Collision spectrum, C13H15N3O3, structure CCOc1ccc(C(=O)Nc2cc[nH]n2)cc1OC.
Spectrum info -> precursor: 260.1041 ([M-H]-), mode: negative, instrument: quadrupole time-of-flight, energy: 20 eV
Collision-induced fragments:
**big peaks [over 30%]** 216.0416, 231.0650, 260.1036
**mid-size peaks [5 to 30%]** 108.0208, 230.0568
**small peaks [up to 5%]** 245.0832
